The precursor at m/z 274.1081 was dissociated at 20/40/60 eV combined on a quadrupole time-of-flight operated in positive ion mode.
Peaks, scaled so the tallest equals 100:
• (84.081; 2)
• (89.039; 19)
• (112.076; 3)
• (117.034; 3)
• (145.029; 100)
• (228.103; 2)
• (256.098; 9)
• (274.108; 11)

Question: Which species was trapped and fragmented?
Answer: [M+H]+
Question: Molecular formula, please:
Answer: C15H15NO4
Question: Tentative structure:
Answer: O=C(O)C1CCCN(C(=O)c2coc3ccccc23)C1
